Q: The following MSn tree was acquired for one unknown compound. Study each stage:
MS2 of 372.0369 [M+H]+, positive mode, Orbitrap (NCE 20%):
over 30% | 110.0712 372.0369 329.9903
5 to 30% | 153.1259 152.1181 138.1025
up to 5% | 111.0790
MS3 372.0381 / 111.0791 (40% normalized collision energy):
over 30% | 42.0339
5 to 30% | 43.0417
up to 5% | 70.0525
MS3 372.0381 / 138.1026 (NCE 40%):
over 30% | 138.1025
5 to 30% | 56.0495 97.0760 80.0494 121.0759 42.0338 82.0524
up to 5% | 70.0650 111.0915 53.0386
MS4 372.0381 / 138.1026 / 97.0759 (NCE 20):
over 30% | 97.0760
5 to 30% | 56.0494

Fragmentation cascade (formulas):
C14H19BrN3O2S+, minus C9H10BrO2S gives C5H9N3+
C14H19BrN3O2S+, minus C7H7BrO2S gives C7H12N3+, minus C2H3N gives C5H9N2+
Which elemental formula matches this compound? C14H18BrN3O2S. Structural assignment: Cc1nn(C(C)C)c(C)c1NS(=O)(=O)c1ccc(Br)cc1.
